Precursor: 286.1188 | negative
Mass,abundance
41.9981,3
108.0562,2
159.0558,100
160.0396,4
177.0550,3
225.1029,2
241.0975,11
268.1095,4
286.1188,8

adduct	[M-H]-
candidate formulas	C13H19F2N3S (-2.4 ppm), C15H17N3O3 (-3.2 ppm), C9H22ClN3O5 (+4.5 ppm); 12 CHNOPSFCl formulas within 5 ppm
formula	C15H17N3O3
fragments	268.1095 C15H14N3O2-, 241.0975 C14H13N2O2-, 159.0558 C9H7N2O-, 41.9981 CNO-
name	4-hydroxy-1-(1H-indole-7-carbonyl)piperidine-4-carboxamide
smiles	NC(=O)C1(O)CCN(C(=O)c2cccc3cc[nH]c23)CC1
instrument	Orbitrap ID-X
collision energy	NCE 30%
